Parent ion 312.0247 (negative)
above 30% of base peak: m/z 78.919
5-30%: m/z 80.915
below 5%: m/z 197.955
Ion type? [M-H]-. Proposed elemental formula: C13H16BrNO3. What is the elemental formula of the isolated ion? C13H15BrNO3-. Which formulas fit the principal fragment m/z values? 197.955 C7H5BrNO-; 78.919 Br-. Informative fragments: 78.919 = bromide. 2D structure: CCC(C)(CC(=O)O)NC(=O)c1ccccc1Br. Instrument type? Bruker timsTOF Pro 2. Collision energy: 40 eV. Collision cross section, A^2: 164.5.
